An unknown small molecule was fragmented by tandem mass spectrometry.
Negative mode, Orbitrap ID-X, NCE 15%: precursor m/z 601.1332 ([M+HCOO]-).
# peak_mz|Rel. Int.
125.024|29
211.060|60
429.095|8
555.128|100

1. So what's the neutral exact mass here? 556.1369
2. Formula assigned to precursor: C32H25O12-
3. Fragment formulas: 555.128 C31H23O10-, 429.095 C25H17O7-, 125.024 C6H5O3-
4. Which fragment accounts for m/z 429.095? C25H17O7-
5. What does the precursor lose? CH2O2 (formic acid from the adduct) to 555.128
6. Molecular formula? C31H24O10
7. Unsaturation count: 20
8. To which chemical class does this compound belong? Phenylpropanoids and polyketides > Flavonoids > Biflavonoids and polyflavonoids
9. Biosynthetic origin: Shikimates and Phenylpropanoids > Flavonoids > Flavanones
10. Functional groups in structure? ketone; phenol; methoxy; benzene ring
11. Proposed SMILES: COc1ccc(C2Oc3cc(O)cc(O)c3C(=O)C2C2C(=O)c3c(O)cc(O)cc3OC2c2ccc(O)cc2)cc1
12. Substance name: Sikokianin C
13. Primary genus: Wikstroemia
